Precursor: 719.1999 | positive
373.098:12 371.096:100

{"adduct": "[2M+Na]+", "formula": "C16H17FN4O2S", "instrument": "Bruker timsTOF Pro 2", "collision_energy": "20/40/60 eV combined", "ccs": "255.2"}
